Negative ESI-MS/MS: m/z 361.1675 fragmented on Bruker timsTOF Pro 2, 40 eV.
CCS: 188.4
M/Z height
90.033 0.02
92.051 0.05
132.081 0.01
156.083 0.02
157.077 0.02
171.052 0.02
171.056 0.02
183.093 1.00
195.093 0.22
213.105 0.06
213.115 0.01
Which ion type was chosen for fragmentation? [M-H]-
Elemental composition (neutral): C21H22N4O2
Key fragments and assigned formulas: 213.105 C13H13N2O-; 195.093 C13H11N2-; 183.093 C12H11N2-
Assigned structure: C1COC(c2cnn(-c3ccccc3)c2)C1C(=O)NCc1cncc(C)c1
